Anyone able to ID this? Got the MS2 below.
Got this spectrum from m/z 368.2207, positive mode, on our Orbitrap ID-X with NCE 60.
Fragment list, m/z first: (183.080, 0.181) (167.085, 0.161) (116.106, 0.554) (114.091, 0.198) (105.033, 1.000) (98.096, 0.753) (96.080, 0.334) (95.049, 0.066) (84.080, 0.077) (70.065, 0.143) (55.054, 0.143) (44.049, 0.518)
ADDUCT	[M+H]+
NEUTRAL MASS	367.2147
FRAGMENTS	116.106 C6H14NO+; 114.091 C6H12NO+; 98.096 C6H12N+; 96.080 C6H10N+; 44.049 C2H6N+
FORMULA	C23H29NO3
CLASS	Diphenylmethanes
GROUPS	ester; tertiary amine; benzene ring; piperidine
SMILES	CCCOC(C(=O)OC1CCN(C)CC1)(c1ccccc1)c1ccccc1
NAME	Propiverine
